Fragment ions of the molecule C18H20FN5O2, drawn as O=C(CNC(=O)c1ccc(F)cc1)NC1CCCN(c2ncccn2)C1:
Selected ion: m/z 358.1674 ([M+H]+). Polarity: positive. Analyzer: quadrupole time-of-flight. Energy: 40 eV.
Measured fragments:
162.1032, 100
123.0245, 77 <C7H4FO+>
134.0718, 20 <C7H8N3+>
108.0558, 18 <C5H6N3+>
95.0294, 6 <C6H4F+>
152.0509, 3 <C8H7FNO+>
CCS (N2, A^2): 177.8
